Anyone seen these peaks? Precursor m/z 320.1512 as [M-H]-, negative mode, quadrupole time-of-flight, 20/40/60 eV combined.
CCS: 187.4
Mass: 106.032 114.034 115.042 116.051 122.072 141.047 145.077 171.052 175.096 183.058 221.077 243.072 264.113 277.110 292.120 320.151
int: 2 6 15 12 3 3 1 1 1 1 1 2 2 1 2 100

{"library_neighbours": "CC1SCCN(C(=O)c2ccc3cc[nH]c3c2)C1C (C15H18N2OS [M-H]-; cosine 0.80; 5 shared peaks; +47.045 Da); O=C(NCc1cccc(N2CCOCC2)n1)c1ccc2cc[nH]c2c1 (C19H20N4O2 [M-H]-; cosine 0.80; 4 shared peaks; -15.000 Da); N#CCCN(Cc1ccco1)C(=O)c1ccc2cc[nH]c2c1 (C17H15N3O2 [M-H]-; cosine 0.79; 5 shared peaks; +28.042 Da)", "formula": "C18H19N5O", "precursor_ion": "C18H18N5O-", "fragments": "116.051 C8H6N-, 115.042 C8H5N-, 114.034 C8H4N-", "rdbe": "12", "groups": "amide; benzene ring; indole", "smiles": "CCNc1cc2c(nn1)CCN(C(=O)c1ccc3cc[nH]c3c1)C2"}
